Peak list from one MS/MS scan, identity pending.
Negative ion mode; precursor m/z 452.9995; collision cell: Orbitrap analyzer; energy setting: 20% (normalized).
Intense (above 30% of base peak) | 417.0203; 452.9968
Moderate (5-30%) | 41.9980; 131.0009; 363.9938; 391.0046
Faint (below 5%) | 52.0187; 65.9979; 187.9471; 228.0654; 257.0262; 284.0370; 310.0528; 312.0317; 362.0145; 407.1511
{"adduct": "[M-H]-", "formula": "C18H15ClN2O6S2", "smiles": "O1COc2cc(CC(=O)c3sccc3S(=O)(=O)Nc3onc(C)c3Cl)c(C)cc21", "name": "Sitaxsentan"}
